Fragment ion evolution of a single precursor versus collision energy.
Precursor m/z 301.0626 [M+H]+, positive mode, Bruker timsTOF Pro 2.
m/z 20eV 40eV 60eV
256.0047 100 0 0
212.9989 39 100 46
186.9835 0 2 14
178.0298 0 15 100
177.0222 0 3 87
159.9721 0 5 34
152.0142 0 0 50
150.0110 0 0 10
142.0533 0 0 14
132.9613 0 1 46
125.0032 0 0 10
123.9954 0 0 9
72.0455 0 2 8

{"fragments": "256.0047 C10H8Cl2N3O+; 212.9989 C9H7Cl2N2+; 186.9835 C7H5Cl2N2+; 177.0222 C9H6ClN2+; 142.0533 C9H6N2+", "formula": "C12H14Cl2N4O", "smiles": "CC(NC(=O)N(C)C)c1nc2cc(Cl)c(Cl)cc2[nH]1", "name": "1-[1-(5,6-dichloro-1H-1,3-benzodiazol-2-yl)ethyl]-3,3-dimethylurea"}
